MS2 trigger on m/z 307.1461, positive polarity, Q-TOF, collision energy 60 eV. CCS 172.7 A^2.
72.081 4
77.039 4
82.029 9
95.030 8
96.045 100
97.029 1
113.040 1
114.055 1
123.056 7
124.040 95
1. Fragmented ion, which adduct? [M+H]+
2. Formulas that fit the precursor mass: C14H24FO4P (-2.6 ppm), C16H19FN2O3 (+2.8 ppm), C13H23ClF4O (+4.8 ppm), C9H16F2N8O2 (+7.8 ppm); 34 CHNOPSFCl formulas within 10 ppm
3. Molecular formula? C16H19FN2O3
4. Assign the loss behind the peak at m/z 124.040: C10H14FNO
5. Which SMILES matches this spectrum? CCC(CNC(=O)Cc1cc(C)on1)Oc1cccc(F)c1
